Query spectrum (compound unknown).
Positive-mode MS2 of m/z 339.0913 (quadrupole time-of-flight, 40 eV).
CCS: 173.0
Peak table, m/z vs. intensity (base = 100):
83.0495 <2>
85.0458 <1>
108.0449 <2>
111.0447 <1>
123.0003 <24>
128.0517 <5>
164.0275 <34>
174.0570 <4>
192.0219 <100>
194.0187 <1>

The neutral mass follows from [M+H]+ as 339.0913 - 1.0073 = 338.0840 Da.
Filtering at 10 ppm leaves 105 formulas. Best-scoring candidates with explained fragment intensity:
C12H17F2N2O5P -0.9 ppm, 100%
C16H16ClFN2O3 +2.0 ppm, 100%
C14H12F2N4O4 +4.0 ppm, 100%
C16H16ClFN2O3 and C14H12F2N4O4 tie on the fragments. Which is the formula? C16H16ClFN2O3 (+2.0 ppm, RDBE 9).
Fragment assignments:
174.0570 C7H9FNO3+, loss of C9H8ClN
128.0517 C6H7FNO+, loss of C10H10ClNO2
Substructure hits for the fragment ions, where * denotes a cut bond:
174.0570 *C(=O)N1CCC(C(F)C(=O)O)C1
Hence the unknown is Cn1c(C(=O)N2CCC(C(F)C(=O)O)C2)c(Cl)c2ccccc21, corresponding to C16H16ClFN2O3.
